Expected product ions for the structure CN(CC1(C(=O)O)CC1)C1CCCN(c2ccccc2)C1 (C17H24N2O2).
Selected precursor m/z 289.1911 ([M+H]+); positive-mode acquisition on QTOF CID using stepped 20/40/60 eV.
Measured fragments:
large (30-100%): m/z 160.113
medium (5-30%): m/z 132.081, 104.050, 158.097, 77.039, 130.066, 118.066
small (0-5%): m/z 289.192
CCS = 167.4
